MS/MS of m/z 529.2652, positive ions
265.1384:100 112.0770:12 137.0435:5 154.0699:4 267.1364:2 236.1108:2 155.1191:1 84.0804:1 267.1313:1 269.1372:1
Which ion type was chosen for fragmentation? [2M+H]+
Which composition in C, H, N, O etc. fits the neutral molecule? C14H20N2OS
Which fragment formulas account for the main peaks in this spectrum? 265.1384 C14H21N2OS+; 137.0435 C8H9S+; 112.0770 C6H10NO+
Number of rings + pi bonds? 6
Substructures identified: amide, secondary amine, thioether, benzene ring, piperidine
Predicted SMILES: O=C(NCCSc1ccccc1)C1CCCNC1
Instrument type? Bruker timsTOF Pro 2
CE: 40 eV
CCS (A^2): 235.0
